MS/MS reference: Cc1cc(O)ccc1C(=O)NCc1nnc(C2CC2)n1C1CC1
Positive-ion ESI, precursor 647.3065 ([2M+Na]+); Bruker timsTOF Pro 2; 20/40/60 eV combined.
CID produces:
335.148  100% (C17H20N4NaO2+) | 110.096  5% | 184.114  3%
CCS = 258.1
